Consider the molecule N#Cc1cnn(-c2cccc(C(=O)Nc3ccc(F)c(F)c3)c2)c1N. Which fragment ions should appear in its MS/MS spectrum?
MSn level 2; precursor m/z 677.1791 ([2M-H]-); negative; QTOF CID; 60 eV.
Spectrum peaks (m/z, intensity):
90.0108 [45]
91.0161 [25]
107.0367 [173] = C4H3N4-
107.0407 [30]
154.0112 [49] = C7H2F2NO-
154.0159 [37]
183.0680 [393] = C10H7N4-
338.0863 [1000] = C17H10F2N5O-
CCS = 243.6
